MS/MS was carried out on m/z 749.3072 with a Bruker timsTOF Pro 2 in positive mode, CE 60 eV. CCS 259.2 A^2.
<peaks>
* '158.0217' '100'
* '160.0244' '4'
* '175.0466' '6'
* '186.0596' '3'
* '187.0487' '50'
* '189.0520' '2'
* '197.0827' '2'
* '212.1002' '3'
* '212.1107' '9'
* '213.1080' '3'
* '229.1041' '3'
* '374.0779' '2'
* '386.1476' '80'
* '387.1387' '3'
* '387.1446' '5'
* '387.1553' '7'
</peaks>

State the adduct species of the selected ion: [2M+Na]+
How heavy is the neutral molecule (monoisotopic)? 363.1583
What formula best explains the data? C21H21N3O3
Fragment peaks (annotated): 386.1476 C21H21N3NaO3+; 187.0487 C8H8N2NaO2+; 158.0217 C7H5NNaO2+
How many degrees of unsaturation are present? 13
Structure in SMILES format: COc1ccc2[nH]cc(C3=CCN(C(=O)c4ccc(C)[nH]c4=O)CC3)c2c1
